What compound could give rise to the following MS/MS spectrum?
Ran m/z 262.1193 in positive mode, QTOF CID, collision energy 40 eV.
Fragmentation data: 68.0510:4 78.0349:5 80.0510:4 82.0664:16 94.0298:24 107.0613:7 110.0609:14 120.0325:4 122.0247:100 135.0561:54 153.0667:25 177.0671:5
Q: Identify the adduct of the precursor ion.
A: [M+H]+
Q: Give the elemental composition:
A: C13H15N3O3
Q: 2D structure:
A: Cc1noc(C)c1CN(C)C(=O)c1ccc(O)nc1
